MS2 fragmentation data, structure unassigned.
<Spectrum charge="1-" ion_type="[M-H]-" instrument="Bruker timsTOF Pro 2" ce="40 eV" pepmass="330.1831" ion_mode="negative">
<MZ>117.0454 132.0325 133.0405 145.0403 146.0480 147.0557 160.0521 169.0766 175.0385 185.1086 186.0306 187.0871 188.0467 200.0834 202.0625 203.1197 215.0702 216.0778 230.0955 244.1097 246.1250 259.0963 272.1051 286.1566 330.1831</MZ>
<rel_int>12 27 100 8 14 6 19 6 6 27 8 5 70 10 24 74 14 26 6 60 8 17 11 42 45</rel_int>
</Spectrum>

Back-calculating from [M-H]-, 330.1831 + 1.0073 yields a neutral mass of 331.1904 Da.
Neutral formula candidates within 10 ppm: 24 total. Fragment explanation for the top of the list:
C11H25N9OS +0.3 ppm, 84%
C18H25N3O3 +2.4 ppm, 99%
C14H29F3NO2P +4.8 ppm, 88%
C11H22FN9O2 +7.0 ppm, 70%
C16H24F3N3O +9.8 ppm, 82%
Alternative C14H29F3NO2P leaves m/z 117.0454 unexplained; C18H25N3O3 annotates it as C7H5N2-.
Highest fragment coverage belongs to C18H25N3O3, which deviates by +2.4 ppm and has RDBE 8.
Taking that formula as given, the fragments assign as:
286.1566 C16H20N3O2-, loss of C2H4O
244.1097 C13H14N3O2-, loss of C5H10O
216.0778 C11H10N3O2-, loss of C7H14O
203.1197 C12H15N2O-, loss of C6H9NO2
202.0625 C10H8N3O2-, loss of C8H16O
188.0467 C9H6N3O2-, loss of C9H18O
185.1086 C12H13N2-, loss of C6H11NO3
133.0405 C7H5N2O-, loss of C11H19NO2
132.0325 C7H4N2O-, loss of C11H20NO2
Substructures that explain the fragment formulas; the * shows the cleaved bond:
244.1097 *NC(=O)c1cccc2[nH]c(=O)n(CC(C)(C)C)c12
203.1197 *c1cccc2[nH]c(=O)n(CC(C)(C)C)c12
202.0625 *CNC(=O)c1cccc2[nH]c(=O)n(C*)c12
133.0405 *c1cccc2[nH]c(=O)n(*)c12
With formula C18H25N3O3, the structure that explains the spectrum is CC(C)(C)Cn1c(=O)[nH]c2cccc(C(=O)NCC3CC(O)C3)c21.
